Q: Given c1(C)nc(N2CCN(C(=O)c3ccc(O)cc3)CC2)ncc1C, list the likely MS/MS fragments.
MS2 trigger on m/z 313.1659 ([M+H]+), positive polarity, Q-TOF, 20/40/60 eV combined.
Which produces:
Abundant, 30-100% | 121.0288 [C7H5O2+] / 150.1029 [C8H12N3+] / 193.1455 [C10H17N4+]
Less abundant, 5-30% | 93.0340 [C6H5O+] / 313.1662 [C17H21N4O2+]
Low abundance, 0-5% | 65.0392 [C5H5+] / 107.0611 [C6H7N2+] / 124.0876 [C6H10N3+]
CCS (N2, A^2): 172.4
